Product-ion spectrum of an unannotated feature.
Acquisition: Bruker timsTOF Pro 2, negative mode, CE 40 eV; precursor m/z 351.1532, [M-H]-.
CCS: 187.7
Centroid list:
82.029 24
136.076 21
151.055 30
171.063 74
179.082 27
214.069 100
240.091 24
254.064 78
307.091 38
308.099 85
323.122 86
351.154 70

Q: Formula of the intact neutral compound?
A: C18H22F2N2O3
Q: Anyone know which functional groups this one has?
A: amide; lactam; benzene ring
Q: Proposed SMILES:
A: Cc1cc(C(=O)NC2CCC(=O)NC23CCC3)cc(C)c1OC(F)F
